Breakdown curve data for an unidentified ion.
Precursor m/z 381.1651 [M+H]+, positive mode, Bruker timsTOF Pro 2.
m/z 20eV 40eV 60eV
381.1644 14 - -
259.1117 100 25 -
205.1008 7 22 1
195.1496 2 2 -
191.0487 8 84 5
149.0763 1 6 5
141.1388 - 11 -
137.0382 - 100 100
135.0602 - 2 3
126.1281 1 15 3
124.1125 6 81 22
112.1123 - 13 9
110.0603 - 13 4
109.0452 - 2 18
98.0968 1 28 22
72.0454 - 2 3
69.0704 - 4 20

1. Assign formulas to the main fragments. 205.1008 C8H17N2O2S+; 191.0487 C6H11N2O3S+; 137.0382 C3H9N2O2S+; 112.1123 C7H14N+; 110.0603 C6H8NO+; 109.0452 C7H6F+; 98.0968 C6H12N+; 69.0704 C5H9+
2. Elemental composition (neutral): C19H25FN2O3S
3. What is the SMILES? O=C(C1CCC1c1ccc(F)cc1)N1CC(S(=O)(=O)NC2CCCC2)C1
